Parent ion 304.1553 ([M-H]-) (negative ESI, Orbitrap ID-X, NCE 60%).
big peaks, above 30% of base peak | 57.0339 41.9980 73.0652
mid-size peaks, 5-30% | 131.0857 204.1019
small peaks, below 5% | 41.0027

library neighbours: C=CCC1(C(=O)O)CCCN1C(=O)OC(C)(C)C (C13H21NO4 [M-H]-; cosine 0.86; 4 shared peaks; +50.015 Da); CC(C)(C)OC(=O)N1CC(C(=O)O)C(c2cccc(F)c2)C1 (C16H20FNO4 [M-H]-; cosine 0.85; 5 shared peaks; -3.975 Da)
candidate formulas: C17H23NO4 (-0.4 ppm), C14H24FNO5 (-4.2 ppm), C18H19N5 (-4.8 ppm); 11 CHNOPSFCl formulas within 5 ppm
formula: C17H23NO4
diagnostic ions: 41.9980 = cyanate
smiles: Cc1ccc(C2CN(C(=O)OC(C)(C)C)CC2C(=O)O)cc1
